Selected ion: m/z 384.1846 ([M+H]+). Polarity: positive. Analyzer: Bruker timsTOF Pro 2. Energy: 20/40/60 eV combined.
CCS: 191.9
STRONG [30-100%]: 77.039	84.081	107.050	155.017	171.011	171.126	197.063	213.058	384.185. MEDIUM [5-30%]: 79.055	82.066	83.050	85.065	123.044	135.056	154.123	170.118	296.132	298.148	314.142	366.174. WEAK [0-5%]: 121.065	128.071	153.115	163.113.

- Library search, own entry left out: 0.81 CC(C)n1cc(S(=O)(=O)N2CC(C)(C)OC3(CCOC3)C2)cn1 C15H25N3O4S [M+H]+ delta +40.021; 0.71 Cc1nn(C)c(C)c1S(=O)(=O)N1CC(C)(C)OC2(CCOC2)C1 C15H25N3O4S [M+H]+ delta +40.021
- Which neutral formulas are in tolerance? C19H29NO5S (+1.8 ppm), C11H25N7O8 (+2.3 ppm), C11H26ClN9O4 (-6.0 ppm), C16H31Cl2N3O3 (+8.0 ppm), C23H29NS2 (+8.3 ppm); 62 CHNOPSFCl formulas within 10 ppm
- Which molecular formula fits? C19H29NO5S
- Which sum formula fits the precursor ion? C19H30NO5S+
- Main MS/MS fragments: 171.126 C9H17NO2+, 171.011 C7H7O3S+, 84.081 C5H10N+
- Top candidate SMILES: Cc1cc(S(=O)(=O)N2CC(C)(C)OC3(CCOC3)C2)ccc1OC(C)C
